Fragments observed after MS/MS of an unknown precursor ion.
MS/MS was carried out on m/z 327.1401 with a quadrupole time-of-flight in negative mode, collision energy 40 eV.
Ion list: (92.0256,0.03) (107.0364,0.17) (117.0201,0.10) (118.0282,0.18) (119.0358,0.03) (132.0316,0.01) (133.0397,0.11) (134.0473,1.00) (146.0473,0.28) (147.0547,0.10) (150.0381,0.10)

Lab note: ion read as [M-H]-, so M = 327.1401 + 1.0073 = 328.1474 Da.
Got 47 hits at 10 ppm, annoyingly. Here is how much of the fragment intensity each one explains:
C16H20N6S +1.1 ppm, 100%
C13H21FN6OS -2.4 ppm, 100%
C13H18F2N6O2 +4.4 ppm, 100%
C12H20N6O5 -6.5 ppm, 100%
C16H17FN6O +7.9 ppm, 95%
Coverage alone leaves C16H20N6S and C12H20N6O5 tied. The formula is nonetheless C16H20N6S (+1.1 ppm, RDBE 10).
Consistent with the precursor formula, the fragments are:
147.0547 C6H5N5-, loss of C10H14NS
146.0473 C6H4N5-, loss of C10H15NS
134.0473 C5H4N5-, loss of C11H15NS; deprotonated adenine
133.0397 C5H3N5-, loss of C11H16NS
119.0358 C5H3N4-, loss of C11H16N2S
118.0282 C5H2N4-, loss of C11H17N2S
117.0201 C5HN4-, loss of C11H18N2S
Structural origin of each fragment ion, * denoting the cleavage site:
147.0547 *CNc1ncnc2nc[nH]c12
146.0473 *CNc1ncnc2nc[nH]c12
134.0473 *Nc1ncnc2nc[nH]c12
133.0397 *Nc1ncnc2nc[nH]c12
Formula C16H20N6S - structure CSc1ccc(C(CNc2ncnc3nc[nH]c23)N(C)C)cc1.
